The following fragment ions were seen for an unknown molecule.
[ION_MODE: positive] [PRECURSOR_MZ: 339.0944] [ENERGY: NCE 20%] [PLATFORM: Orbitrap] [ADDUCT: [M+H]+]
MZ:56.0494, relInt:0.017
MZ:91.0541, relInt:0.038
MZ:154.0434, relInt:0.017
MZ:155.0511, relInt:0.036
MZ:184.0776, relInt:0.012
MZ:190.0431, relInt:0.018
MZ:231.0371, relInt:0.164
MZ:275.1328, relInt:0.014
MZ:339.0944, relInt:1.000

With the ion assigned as [M+H]+, the free molecule has mass 339.0944 - 1.0073 = 338.0871.
55 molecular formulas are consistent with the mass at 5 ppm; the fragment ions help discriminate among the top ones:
C14H18N4O2S2 0.0 ppm, 100%
C13H20ClFN2O3S +1.2 ppm, 100%
C12H20FN2O4PS +1.7 ppm, 100%
Parsimony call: C14H18N4O2S2 (0.0 ppm, RDBE 8) beats C13H20ClFN2O3S, which covers the fragments equally but needs more heteroatom kinds.
Breaking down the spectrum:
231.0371 C7H11N4OS2+, loss of C7H8O
155.0511 C6H9N3S+, loss of C8H10NO2S
91.0541 C7H7+, loss of C7H12N4O2S2; benzyl/tropylium
The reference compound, Cc1nsc(N(C)C2CN(S(=O)(=O)Cc3ccccc3)C2)n1, has the formula C14H18N4O2S2.
